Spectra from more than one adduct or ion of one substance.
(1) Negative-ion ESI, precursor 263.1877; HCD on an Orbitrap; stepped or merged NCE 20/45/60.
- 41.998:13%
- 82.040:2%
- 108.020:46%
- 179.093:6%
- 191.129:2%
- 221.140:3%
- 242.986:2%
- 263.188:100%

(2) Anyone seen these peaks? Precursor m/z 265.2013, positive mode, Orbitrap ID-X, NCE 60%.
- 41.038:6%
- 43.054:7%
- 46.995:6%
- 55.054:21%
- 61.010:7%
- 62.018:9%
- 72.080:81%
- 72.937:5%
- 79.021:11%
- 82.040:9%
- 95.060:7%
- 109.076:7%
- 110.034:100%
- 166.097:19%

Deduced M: 264.1950 from 263.1877 as [M-H]-; 264.1940 from 265.2013 as [M+H]+.
Question: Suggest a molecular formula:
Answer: C14H24N4O
Question: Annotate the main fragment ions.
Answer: from the [M-H]- precursor, 179.093 C8H11N4O-, 108.020 C4H2N3O-, 41.998 CNO-
Question: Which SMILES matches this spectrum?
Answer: C(C)(CC(C)C)n1nccc1NC(=O)N1CC(C)C1
